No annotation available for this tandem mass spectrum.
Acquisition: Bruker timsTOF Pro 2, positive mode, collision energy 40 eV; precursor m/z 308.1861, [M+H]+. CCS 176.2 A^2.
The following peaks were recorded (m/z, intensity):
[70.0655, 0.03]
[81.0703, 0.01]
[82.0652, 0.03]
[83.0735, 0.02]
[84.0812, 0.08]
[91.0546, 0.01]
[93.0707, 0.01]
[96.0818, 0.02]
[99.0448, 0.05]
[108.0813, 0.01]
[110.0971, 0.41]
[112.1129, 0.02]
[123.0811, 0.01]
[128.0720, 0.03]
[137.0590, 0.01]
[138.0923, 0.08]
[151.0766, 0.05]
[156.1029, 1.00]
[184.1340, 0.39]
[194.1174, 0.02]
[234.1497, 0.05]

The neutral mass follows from [M+H]+ as 308.1861 - 1.0073 = 307.1788 Da.
Only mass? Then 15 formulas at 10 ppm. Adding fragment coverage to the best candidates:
C17H25NO4 +1.5 ppm, 99%
C11H26N5O3P +4.9 ppm, 97%
C10H22FN7O3 +6.5 ppm, 97%
Top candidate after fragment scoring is C17H25NO4 at +1.5 ppm with RDBE 6.
Candidate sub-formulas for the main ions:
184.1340 C10H18NO2+, loss of C7H8O2
156.1029 C8H14NO2+, loss of C9H12O2
138.0923 C8H12NO+, loss of C9H14O3
110.0971 C7H12N+, loss of C10H14O4
84.0812 C5H10N+, loss of C12H16O4; tetrahydropyridinium (piperidine type)
Annotated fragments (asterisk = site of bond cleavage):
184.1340 *CCN1CCCC(C(=O)OCC)C1
156.1029 *N1CCCC(C(=O)OCC)C1
138.0923 *CCN1CCCC(C(*)=O)C1
110.0971 *CCN1CCCC(*)C1
Assigned: ethyl 1-[2-(3-methoxyphenoxy)ethyl]piperidine-3-carboxylate / C17H25NO4 / C1CCN(CCOc2cccc(OC)c2)CC1C(=O)OCC
